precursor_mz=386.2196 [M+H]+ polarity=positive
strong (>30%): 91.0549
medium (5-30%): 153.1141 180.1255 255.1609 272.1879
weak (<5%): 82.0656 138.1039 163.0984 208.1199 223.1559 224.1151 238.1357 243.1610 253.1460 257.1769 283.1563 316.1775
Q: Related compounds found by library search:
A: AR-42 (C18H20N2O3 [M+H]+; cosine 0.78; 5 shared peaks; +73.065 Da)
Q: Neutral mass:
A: 385.2114
Q: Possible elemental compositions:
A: C12H29ClFN9O2 (+1.7 ppm), C19H32ClN3O3 (-2.3 ppm), C20H27N5O3 (+2.4 ppm), C16H33ClFN3O4 (-5.3 ppm), C19H32ClF4N (-9.4 ppm); 53 CHNOPSFCl formulas within 10 ppm
Q: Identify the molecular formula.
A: C20H27N5O3
Q: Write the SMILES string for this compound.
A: CCCC(=O)N1CCC(c2n[nH]c(CNC(=O)OCc3ccccc3)n2)CC1
Q: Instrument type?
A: Bruker timsTOF Pro 2
Q: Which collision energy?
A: 40 eV
Q: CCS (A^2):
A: 187.8
